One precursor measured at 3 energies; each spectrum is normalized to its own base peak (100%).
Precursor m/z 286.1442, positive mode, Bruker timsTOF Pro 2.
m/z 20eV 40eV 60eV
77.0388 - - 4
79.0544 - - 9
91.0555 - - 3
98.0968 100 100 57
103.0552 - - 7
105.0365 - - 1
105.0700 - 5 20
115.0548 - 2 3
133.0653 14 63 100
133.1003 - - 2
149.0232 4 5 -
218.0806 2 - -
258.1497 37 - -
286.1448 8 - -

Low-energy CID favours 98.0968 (C6H12N+), whereas high-energy CID favours 133.0653 (C9H9O+).
Ionized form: [M+H-NH3]+
Interpreted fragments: 258.1497 C16H20NO2+; 133.0653 C9H9O+; 105.0700 C8H9+; 98.0968 C6H12N+
Formula: C17H22N2O3
What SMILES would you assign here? C(N)(=O)C1CC(C)CCN1C(=O)Cc1ccc2c(c1)CCO2
Proposed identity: 1-[2-(2,3-dihydro-1-benzofuran-5-yl)acetyl]-4-methylpiperidine-2-carboxamide
